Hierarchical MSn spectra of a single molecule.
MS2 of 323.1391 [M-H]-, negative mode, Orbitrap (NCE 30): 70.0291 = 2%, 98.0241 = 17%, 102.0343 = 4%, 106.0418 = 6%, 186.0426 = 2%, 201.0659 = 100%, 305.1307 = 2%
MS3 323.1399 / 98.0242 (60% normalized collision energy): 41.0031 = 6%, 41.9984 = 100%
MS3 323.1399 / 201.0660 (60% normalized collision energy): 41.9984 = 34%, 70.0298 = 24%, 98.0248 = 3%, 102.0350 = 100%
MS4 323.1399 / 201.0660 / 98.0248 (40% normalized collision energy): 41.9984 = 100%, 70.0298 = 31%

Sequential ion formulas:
C19H19N2O3-, minus C15H15NO gives C4H4NO2-
C19H19N2O3-, minus C8H10O gives C11H9N2O2-, minus C7H5N gives C4H4NO2-
Formula: C19H20N2O3
Smiles: COc1ccc(CC(C)(O)CNC(=O)c2cccc(C#N)c2)cc1
